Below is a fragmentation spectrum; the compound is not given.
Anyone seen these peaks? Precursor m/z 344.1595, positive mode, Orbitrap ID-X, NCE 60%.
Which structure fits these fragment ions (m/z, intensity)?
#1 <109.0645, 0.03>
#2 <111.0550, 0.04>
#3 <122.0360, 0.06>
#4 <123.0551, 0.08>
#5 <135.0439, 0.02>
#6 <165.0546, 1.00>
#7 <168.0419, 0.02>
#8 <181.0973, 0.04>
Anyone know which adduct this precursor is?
[M+H]+
Based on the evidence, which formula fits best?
C18H21N3O4
Annotated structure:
COc1ccc(C(=O)N2CC(Cn3nc(C)ccc3=O)C2)c(OC)c1
